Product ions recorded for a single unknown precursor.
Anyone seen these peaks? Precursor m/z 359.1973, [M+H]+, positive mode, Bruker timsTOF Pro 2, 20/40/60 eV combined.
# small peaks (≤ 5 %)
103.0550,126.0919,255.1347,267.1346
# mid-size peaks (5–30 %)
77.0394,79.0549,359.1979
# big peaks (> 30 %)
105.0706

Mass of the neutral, [M+H]+ basis: 359.1973 - 1.0073 = 358.1900 Da
Accurate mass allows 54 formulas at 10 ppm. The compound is C20H26N2O4 (+2.1 ppm, 9 rings plus double bonds).
Consistent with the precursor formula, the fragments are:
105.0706 C8H9+, loss of C12H18N2O4
103.0550 C8H7+, loss of C12H20N2O4
79.0549 C6H7+, loss of C14H20N2O4
77.0394 C6H5+, loss of C14H22N2O4; phenyl
Interpreted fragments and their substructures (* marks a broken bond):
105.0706 *Cc1ccc(C)cc1
103.0550 *Cc1ccc(C)cc1
77.0394 *c1ccc(*)cc1
Output: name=4-{1-[(4-methylphenyl)methyl]-5-oxopyrrolidine-3-amido}cyclohexane-1-carboxylic acid; formula=C20H26N2O4; smiles=Cc1ccc(CN2CC(C(=O)NC3CCC(C(=O)O)CC3)CC2=O)cc1
